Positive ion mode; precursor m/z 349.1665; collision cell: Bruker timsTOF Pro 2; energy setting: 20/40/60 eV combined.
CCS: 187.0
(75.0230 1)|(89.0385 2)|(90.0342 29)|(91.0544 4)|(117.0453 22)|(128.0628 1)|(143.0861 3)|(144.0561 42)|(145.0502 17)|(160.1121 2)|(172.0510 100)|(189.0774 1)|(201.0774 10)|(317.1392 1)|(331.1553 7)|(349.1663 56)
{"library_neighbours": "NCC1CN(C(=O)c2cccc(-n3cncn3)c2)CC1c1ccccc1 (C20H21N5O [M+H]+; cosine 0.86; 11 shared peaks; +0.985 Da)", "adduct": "[M+H]+", "neutral_mass": "348.1586", "formula": "C20H20N4O2", "precursor_ion": "C20H21N4O2+", "neutral_losses": "H2O (water) to 331.1553", "smiles": "C1CC(CO)(c2ccccc2)CN1C(=O)c1cccc(-n2cncn2)c1"}
